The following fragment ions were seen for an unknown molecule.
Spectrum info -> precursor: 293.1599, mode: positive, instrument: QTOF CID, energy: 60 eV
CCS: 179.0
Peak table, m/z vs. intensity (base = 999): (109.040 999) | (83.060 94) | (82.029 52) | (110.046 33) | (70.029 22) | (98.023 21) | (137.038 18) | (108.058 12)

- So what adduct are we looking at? [M+H]+
- Elemental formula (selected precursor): C14H21N4O3+
- Neutral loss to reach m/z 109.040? C9H16N2O2
- Formula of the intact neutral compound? C14H20N4O3
- What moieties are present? amide; imide; pyrazole
- Annotation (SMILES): Cc1c(C(=O)NC2CC(=O)NC2=O)cnn1CCC(C)C
